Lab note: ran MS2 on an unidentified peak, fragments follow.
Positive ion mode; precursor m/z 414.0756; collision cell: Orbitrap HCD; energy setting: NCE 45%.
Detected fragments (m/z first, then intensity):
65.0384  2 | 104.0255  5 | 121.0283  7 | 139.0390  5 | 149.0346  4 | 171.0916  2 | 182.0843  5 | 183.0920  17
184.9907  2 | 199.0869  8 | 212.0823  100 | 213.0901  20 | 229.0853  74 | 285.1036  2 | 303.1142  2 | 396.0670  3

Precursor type [M+H]+; M(neutral) = 414.0756 - 1.0073 = 413.0683 Da.
5 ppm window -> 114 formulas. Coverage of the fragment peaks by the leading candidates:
C11H17ClFN7O5S -0.3 ppm, 100%
C19H15N3O6S +0.4 ppm, 100%
C17H17F2N3O3S2 +0.9 ppm, 100%
C18H13FN5O4P -1.4 ppm, 100%
Equal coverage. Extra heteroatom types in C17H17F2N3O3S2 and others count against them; C19H15N3O6S stands (+0.4 ppm, RDBE 14).
Reading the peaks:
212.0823 C12H10N3O+, loss of C7H6O5S
199.0869 C12H11N2O+, loss of C7H5NO5S
183.0920 C12H11N2+, loss of C7H5NO6S
149.0346 C7H5N2O2+, loss of C12H11NO4S
121.0283 C7H5O2+, loss of C12H11N3O4S
104.0255 C7H4O+, loss of C12H12N3O5S
Conclusion: Alofanib, C19H15N3O6S, Cc1cc([N+](=O)[O-])c(NS(=O)(=O)c2cccc(C(=O)O)c2)cc1-c1cccnc1.
